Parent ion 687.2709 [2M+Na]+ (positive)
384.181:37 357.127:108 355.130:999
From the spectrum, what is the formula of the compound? C17H21ClN4O. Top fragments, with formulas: 355.130 C17H21ClN4NaO+. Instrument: Bruker timsTOF Pro 2. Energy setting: 20/40/60 eV combined. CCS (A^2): 259.0.
